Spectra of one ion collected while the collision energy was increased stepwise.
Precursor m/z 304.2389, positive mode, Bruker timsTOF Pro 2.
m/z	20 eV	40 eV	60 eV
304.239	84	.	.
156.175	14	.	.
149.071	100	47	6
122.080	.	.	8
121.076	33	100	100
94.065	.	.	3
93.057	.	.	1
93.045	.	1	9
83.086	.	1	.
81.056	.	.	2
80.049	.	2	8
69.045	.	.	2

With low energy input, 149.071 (C8H9N2O+) is the prominent product ion; with high energy input, 121.076 (C7H9N2+) is.
{"adduct": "[M+H]+", "fragments": "156.175 C10H22N+, 149.071 C8H9N2O+, 121.076 C7H9N2+", "formula": "C18H29N3O", "smiles": "CCCC1(CCC)CCCN1C(=O)CCc1ccnc(C)n1"}
